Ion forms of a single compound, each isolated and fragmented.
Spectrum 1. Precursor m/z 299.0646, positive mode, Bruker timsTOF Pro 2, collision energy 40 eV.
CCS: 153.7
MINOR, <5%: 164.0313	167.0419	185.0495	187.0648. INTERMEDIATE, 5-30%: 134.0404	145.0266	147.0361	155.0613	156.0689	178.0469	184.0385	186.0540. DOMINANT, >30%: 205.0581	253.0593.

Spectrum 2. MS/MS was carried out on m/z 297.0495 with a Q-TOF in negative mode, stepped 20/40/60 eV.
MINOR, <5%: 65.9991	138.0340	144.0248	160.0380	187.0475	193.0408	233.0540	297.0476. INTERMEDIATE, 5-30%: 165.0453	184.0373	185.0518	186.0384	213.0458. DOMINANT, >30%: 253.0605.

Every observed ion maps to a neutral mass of 298.0573 from 299.0646 as [M+H]+, 298.0568 from 297.0495 as [M-H]-.
formula: C13H9F3N2O3
fragments: from the [M-H]- precursor, 253.0605 C12H8F3N2O-; 213.0458 C12H6FN2O-; 165.0453 C11H5N2-
smiles: Cc1cc(=O)c(C(=O)O)nn1-c1ccccc1C(F)(F)F
name: 6-methyl-4-oxo-1-[2-(trifluoromethyl)phenyl]-1,4-dihydropyridazine-3-carboxylic acid
